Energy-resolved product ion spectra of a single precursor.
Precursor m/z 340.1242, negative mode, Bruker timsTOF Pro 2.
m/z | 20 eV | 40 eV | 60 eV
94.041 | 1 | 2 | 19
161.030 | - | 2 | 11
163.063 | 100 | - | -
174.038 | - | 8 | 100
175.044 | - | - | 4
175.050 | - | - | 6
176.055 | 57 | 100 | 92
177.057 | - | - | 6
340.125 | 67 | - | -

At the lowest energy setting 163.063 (C7H7N4O-) is the base peak; at the highest, 174.038 (C10H8NS-) is.
{"adduct": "[M-H]-", "fragments": "176.055 C10H10NS-; 174.038 C10H8NS-; 163.063 C7H7N4O-; 161.030 C9H7NS-; 94.041 C4H4N3-", "formula": "C17H19N5OS", "smiles": "Cc1cc(C)c2c(C)c(C(=O)NCCNc3cnccn3)sc2n1", "name": "3,4,6-trimethyl-N-{2-[(pyrazin-2-yl)amino]ethyl}thieno[2,3-b]pyridine-2-carboxamide"}
